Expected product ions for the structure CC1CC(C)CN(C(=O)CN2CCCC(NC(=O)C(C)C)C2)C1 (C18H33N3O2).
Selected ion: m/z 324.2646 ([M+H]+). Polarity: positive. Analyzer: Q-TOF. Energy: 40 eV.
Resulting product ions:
dominant [>30%] | 96.081 [C6H10N+] 183.150 [C10H19N2O+]
intermediate [5-30%] | 114.092 [C6H12NO+] 154.123 [C9H16NO+] 237.197 [C14H25N2O+]
minor [<5%] | 84.081 [C5H10N+] 113.107 [C6H13N2+] 126.128 [C8H16N+] 207.186 [C13H23N2+]
Collision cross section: 186.8
